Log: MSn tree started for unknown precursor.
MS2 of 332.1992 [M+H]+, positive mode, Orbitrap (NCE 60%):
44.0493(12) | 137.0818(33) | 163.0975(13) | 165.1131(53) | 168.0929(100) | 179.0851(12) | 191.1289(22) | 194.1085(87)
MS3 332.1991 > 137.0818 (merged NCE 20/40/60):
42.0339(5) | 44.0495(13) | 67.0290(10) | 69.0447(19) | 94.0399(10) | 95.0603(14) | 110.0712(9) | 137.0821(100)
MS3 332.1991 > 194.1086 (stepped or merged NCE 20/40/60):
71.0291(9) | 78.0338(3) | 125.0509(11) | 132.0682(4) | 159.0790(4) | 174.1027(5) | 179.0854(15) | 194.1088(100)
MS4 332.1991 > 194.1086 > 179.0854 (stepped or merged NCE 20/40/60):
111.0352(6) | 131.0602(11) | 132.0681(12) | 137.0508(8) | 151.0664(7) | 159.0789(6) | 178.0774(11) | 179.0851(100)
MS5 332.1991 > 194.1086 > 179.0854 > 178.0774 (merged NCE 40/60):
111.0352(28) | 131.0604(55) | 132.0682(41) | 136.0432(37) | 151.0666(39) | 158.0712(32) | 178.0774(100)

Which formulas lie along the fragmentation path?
C16H23FN7+ -(C10H14FN3)-> C6H9N4+
C16H23FN7+ -(C6H10N4)-> C10H13FN3+ -(CH3)-> C9H10FN3+ -(H)-> C9H9FN3+
What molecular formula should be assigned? C16H22FN7. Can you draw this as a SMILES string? CCNc1nccc(N2CCN(c3ncnc(CC)c3F)CC2)n1.
